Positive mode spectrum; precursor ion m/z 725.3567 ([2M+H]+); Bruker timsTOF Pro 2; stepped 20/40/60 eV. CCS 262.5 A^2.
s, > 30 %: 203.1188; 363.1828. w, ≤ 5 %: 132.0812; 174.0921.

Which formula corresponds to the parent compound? C21H22N4O2
Precursor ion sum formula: C42H45N8O4+
What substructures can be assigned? amide; tertiary amine; benzene ring
Structure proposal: c1ccc(C)cc1-c1noc(CN2CCc3c(cccc3NC(C)=O)C2)n1
